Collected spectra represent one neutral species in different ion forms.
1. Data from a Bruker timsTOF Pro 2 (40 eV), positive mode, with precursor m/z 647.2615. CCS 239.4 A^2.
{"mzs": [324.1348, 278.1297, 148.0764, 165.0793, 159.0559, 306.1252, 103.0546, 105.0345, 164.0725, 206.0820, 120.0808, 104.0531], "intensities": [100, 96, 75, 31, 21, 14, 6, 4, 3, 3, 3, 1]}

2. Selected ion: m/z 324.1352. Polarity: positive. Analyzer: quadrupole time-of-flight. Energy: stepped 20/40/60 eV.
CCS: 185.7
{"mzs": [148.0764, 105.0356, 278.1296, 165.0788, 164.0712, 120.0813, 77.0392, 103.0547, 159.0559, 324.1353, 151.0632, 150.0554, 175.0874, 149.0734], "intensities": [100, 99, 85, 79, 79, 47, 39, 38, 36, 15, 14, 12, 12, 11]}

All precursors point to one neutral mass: 323.1271 from 647.2615 as [2M+H]+; 323.1279 from 324.1352 as [M+H]+.
What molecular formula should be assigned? C18H17N3O3. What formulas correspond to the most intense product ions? from the [2M+H]+ precursor, 324.1348 C18H18N3O3+, 306.1252 C18H16N3O2+, 278.1297 C17H16N3O+, 159.0559 C9H7N2O+, 148.0764 C9H10NO+. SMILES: CN(C)c1cccc(C(=O)OCc2nnc(-c3ccccc3)o2)c1.
